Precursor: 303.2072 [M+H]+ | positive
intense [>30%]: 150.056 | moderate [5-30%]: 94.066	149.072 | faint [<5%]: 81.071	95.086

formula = C18H26N2O2
fragments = 150.056 C8H8NO2+, 149.072 C8H9N2O+, 94.066 C6H8N+
smiles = Cc1cc(C)c(C(=O)NC2CCC3CCCCC3C2)c(=O)[nH]1
instrument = Bruker timsTOF Pro 2
collision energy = 40 eV
ccs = 179.3
